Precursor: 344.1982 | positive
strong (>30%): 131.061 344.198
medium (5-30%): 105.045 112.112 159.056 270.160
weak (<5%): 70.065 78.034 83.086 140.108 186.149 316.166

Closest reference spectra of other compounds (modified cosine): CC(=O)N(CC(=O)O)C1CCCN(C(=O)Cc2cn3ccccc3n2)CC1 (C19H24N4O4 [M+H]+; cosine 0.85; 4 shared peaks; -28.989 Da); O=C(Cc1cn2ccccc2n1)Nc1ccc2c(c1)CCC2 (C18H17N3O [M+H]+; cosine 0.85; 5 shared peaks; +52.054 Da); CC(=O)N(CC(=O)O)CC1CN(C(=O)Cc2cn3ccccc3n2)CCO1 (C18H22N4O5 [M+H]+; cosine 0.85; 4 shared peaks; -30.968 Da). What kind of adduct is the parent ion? [M+H]+. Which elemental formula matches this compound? C19H25N3O3. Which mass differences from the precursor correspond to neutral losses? C2H4 (ethylene) to 316.166. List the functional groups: ester; amide; pyridine; pyrrolidine; imidazole. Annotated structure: CCOC(=O)C1(C(C)C)CCN(C(=O)Cc2cn3ccccc3n2)C1. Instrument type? Bruker timsTOF Pro 2. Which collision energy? 20/40/60 eV combined. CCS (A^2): 186.5.
